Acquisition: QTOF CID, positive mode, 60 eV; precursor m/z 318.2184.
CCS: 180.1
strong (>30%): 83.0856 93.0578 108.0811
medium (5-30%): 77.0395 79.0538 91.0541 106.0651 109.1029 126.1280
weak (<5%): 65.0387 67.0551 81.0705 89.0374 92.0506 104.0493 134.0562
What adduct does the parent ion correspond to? [M+H]+
Formula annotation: C18H27N3O2
Substructures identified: amide, primary amine, benzene ring
Putative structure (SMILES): CNC(=O)c1ccc(C)c(NC(=O)C(N)CC2CCCCC2)c1
